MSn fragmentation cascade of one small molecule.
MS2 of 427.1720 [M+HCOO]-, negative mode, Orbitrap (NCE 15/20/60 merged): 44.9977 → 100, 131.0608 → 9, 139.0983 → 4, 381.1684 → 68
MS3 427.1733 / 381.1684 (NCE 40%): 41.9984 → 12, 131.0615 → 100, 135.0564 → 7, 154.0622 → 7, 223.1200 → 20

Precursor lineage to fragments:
C20H23N6O5-, minus CH2O2 gives C19H21N6O3-
Based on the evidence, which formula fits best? C19H22N6O3. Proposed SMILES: Cn1c(N2CCC(NC(=O)Cc3cn4ccccc4n3)C2)cc(=O)n(C)c1=O.
